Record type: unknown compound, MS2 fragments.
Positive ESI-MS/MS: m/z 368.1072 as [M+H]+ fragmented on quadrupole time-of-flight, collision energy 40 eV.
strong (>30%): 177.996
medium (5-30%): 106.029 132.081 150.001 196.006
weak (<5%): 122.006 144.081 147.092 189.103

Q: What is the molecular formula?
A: C19H17N3O3S
Q: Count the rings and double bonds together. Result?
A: 13
Q: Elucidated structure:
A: CC(=O)Nc1cccc2c1CCN(C(=O)c1csc(-c3ccoc3)n1)C2
Q: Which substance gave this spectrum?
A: N-{2-[2-(furan-3-yl)-1,3-thiazole-4-carbonyl]-1,2,3,4-tetrahydroisoquinolin-5-yl}acetamide
